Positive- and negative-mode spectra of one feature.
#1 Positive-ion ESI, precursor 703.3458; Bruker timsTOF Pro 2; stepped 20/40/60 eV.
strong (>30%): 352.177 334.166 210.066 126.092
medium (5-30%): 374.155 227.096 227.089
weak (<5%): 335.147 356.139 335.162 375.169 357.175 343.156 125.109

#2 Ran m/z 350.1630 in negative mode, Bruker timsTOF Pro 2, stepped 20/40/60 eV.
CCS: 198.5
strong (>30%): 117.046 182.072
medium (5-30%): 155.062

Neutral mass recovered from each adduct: 351.1693 from 703.3458 as [2M+H]+, 351.1703 from 350.1630 as [M-H]-.
{"formula": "C19H21N5O2", "fragments": "from the [2M+H]+ precursor, 352.177 C19H22N5O2+; 334.166 C19H20N5O+; 210.066 C12H8N3O+; 126.092 C7H12NO+", "smiles": "Cc1cc(C(=O)NC2CCC(=O)NC2(C)C)nn1-c1cccc(C#N)c1", "name": "1-(3-cyanophenyl)-N-(2,2-dimethyl-6-oxopiperidin-3-yl)-5-methyl-1H-pyrazole-3-carboxamide"}
